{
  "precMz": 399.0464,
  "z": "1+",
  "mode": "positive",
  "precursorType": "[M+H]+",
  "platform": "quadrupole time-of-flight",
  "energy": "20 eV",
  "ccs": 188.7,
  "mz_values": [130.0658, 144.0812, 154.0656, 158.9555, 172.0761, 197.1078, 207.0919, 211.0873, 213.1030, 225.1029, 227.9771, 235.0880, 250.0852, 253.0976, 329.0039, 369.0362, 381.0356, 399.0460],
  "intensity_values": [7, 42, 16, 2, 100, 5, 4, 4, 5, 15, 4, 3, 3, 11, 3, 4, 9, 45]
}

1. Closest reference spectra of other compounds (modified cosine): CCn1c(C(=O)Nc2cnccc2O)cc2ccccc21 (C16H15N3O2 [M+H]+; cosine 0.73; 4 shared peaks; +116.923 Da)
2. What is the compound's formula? C18H15BrN4O2
3. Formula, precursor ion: C18H16BrN4O2+
4. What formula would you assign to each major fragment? 253.0976 C15H13N2O2+; 225.1029 C14H13N2O+; 172.0761 C11H10NO+; 154.0656 C11H8N+; 144.0812 C10H10N+
5. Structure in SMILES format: O=C(c1cc(Cn2cc(Br)cn2)on1)N1CC2(CC2)c2ccccc21
